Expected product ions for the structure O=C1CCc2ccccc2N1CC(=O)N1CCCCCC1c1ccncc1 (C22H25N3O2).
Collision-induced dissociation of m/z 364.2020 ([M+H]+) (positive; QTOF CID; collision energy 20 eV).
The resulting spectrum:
> 132.081 : 3% "C9H10N+"
> 160.076 : 36% "C10H10NO+"
> 176.132 : 2% "C11H16N2+"
> 177.139 : 30% "C11H17N2+"
> 188.071 : 100% "C11H10NO2+"
> 364.203 : 69% "C22H26N3O2+"
Collision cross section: 190.9
